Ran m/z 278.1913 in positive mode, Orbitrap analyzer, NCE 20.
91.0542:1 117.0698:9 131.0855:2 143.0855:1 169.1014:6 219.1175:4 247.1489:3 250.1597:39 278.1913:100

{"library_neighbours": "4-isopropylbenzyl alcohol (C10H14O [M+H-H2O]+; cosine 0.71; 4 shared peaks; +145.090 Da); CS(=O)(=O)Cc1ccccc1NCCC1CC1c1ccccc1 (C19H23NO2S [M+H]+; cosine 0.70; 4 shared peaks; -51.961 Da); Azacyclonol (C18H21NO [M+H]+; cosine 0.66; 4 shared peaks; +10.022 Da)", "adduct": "[M+H]+", "candidate_formulas": "C17H24FNO (-0.6 ppm), C20H23N (+3.5 ppm), C14H25F2NO2 (-4.7 ppm), C10H21F2N7 (+5.0 ppm)", "formula": "C20H23N", "fragments": "250.1597 C18H20N+; 247.1489 C19H19+; 219.1175 C17H15+; 169.1014 C13H13+; 117.0698 C9H9+", "neutral_losses": "C2H4 (ethylene) to 250.1597, CH5N (methylamine) to 247.1489", "name": "maprotiline", "smiles": "CNCCCC12CCC(c3ccccc31)c1ccccc12"}
